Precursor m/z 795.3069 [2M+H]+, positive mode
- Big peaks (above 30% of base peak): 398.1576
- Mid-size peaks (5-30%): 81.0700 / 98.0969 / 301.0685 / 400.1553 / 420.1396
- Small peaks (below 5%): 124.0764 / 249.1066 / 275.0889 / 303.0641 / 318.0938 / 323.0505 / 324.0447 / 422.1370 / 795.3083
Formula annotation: C18H27N3O3S2. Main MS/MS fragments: 249.1066 C13H17N2OS+, 98.0969 C6H12N+, 81.0700 C6H9+. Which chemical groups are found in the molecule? sulfonamide, urea, piperidine, pyrrolidine, thiophene. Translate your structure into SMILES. CC12CC(CN1C(=O)NCCc1ccc(S(=O)(=O)N3CCCCC3)s1)C2. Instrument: Bruker timsTOF Pro 2. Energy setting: 20/40/60 eV combined. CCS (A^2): 273.5.
